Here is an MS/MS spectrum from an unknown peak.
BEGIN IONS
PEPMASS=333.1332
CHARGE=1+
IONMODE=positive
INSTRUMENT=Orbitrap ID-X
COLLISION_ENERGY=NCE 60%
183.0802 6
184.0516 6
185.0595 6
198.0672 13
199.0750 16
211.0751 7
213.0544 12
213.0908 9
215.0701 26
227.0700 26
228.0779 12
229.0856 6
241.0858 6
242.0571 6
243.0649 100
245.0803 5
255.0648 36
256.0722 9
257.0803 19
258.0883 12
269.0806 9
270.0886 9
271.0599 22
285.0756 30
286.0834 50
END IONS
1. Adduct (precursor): [M+H]+
2. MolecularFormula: C18H20O6
3. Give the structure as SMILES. COC(=O)c1ccc(OC)c(-c2c(OC)cc(OC)cc2OC)c1
